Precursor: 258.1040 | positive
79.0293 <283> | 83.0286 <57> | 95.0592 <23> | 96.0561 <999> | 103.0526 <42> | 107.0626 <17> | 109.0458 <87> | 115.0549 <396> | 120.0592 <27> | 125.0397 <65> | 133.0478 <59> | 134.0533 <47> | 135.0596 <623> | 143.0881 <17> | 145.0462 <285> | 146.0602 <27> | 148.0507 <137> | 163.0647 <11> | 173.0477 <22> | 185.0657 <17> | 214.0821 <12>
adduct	[M+H]+
formula	C14H12FN3O
fragments	145.0462 C10H6F+, 135.0596 C9H8F+, 96.0561 C4H6N3+
groups	amide, benzene ring, aryl fluoride
smiles	n1ccncc1NC(=O)C1CC1c1cccc(F)c1
name	2-(3-fluorophenyl)-N-(pyrazin-2-yl)cyclopropane-1-carboxamide
instrument	Bruker timsTOF Pro 2
collision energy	40 eV
ccs	153.6
